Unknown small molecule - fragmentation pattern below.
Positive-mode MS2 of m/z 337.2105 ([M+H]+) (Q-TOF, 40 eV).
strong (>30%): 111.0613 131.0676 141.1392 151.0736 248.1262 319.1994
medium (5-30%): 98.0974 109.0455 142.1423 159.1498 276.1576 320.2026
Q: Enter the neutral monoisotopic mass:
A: 336.2025
Q: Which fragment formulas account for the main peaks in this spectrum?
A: 319.1994 C16H26F3N2O+; 248.1262 C12H17F3NO+; 151.0736 C7H10F3+; 141.1392 C8H17N2+; 131.0676 C7H9F2+
Q: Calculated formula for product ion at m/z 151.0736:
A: C7H10F3+
Q: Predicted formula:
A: C16H27F3N2O2
Q: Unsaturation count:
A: 3
Q: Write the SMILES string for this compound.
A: CC(C)(O)CN1CCN(C(=O)C2CCCCC2C(F)(F)F)CC1
